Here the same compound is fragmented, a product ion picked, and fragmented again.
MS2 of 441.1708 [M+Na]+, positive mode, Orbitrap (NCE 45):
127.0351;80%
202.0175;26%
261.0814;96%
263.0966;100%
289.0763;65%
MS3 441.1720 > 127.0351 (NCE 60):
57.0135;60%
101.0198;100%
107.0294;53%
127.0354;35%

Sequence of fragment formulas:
C21H24F2N4NaO3+ -(C14H19N4NaO3)-> C7H5F2+
FORMULA	C21H24F2N4O3
SMILES	O=C(NCc1noc2c1CCCC2)NC1CCCN(Cc2ccc(F)cc2F)C1=O
